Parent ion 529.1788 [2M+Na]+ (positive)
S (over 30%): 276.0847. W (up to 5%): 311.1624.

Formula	C12H15NO5
Fragments	276.0847 C12H15NNaO5+
Instrument	Bruker timsTOF Pro 2
Collision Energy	stepped 20/40 eV
Ccs	212.9
